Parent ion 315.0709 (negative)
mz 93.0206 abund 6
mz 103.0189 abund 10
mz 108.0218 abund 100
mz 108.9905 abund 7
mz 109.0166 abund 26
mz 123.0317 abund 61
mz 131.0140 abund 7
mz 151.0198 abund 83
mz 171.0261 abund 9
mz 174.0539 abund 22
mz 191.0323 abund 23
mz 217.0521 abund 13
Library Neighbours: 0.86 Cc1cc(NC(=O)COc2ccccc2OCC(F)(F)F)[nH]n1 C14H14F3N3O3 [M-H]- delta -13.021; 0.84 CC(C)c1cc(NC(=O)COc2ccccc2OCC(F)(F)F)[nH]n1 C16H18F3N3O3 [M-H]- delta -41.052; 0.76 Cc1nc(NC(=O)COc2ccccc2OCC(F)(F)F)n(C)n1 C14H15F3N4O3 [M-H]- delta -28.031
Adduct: [M-H]-
Neutral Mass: 316.0783
Formula: C12H11F3N4O3
Fragments: 191.0323 C8H6F3O2-, 151.0198 C8H4FO2-, 123.0317 C4H3N4O-
Rdbe: 8
Groups: amide, benzene ring, trifluoromethyl
Smiles: O=C(COc1ccccc1OCC(F)(F)F)Nc1nnc[nH]1
Instrument: Bruker timsTOF Pro 2
Collision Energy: 40 eV
Ccs: 163.3
